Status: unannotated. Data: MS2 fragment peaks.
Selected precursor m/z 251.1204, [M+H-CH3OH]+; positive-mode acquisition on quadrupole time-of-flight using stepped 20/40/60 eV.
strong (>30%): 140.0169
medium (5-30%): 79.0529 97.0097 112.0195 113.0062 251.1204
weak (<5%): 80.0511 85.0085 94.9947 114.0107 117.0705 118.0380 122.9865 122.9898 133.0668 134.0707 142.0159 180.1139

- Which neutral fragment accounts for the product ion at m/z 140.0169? C7H13N
- Neutral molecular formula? C14H22N2O2S
- Give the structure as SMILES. COC1CCCCCC1NCc1cc(C(N)=O)cs1
